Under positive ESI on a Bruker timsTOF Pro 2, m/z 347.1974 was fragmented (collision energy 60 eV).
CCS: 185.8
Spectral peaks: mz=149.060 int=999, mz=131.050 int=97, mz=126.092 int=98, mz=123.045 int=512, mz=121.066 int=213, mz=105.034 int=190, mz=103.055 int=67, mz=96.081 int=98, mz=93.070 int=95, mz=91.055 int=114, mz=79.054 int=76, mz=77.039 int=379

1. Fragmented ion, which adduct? [M+H]+
2. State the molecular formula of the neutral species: C19H26N2O4
3. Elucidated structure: CCN(Cc1ccc2c(c1)OCCO2)C(=O)CN1CC(O)C2(CC2)C1
4. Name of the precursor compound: N-[(2,3-dihydro-1,4-benzodioxin-6-yl)methyl]-N-ethyl-2-{7-hydroxy-5-azaspiro[2.4]heptan-5-yl}acetamide
